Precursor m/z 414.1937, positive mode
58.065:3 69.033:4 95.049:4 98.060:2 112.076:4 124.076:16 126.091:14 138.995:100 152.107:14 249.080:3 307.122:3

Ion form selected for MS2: [M+H]+
Anyone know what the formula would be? C23H28ClN3O2
Interpreted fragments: 249.080 C13H14ClN2O+; 152.107 C9H14NO+; 138.995 C7H4ClO+; 126.091 C7H12NO+; 124.076 C7H10NO+; 112.076 C6H10NO+; 95.049 C6H7O+; 69.033 C4H5O+
Class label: Benzenoids > Benzene and substituted derivatives > Benzoyl derivatives
What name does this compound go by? 1-(3-chlorobenzoyl)-N-{3-[methyl(phenyl)amino]propyl}piperidine-3-carboxamide
Output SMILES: C(=O)(NCCCN(C)c1ccccc1)C1CCCN(C(=O)c2cccc(Cl)c2)C1
Instrument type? Orbitrap ID-X
CE: NCE 60%
